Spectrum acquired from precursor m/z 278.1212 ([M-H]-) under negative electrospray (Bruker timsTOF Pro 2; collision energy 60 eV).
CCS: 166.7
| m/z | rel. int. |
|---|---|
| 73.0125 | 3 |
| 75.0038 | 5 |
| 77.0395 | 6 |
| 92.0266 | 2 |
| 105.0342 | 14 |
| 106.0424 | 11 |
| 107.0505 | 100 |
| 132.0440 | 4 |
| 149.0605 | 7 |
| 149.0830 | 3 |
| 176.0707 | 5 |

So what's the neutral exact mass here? 279.1293. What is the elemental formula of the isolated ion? C15H20NO2S-. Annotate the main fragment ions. 149.0605 C9H9O2-, 107.0505 C7H7O-, 106.0424 C7H6O-, 105.0342 C7H5O-, 77.0395 C6H5-. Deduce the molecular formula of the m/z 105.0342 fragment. C7H5O-. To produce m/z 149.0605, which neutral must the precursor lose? C6H11NS. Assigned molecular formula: C15H21NO2S. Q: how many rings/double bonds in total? 6. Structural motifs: amide; phenol; thioether; benzene ring. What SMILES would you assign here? Cc1ccc(O)c(C(=O)N2CCSC(C)(C)CC2)c1.
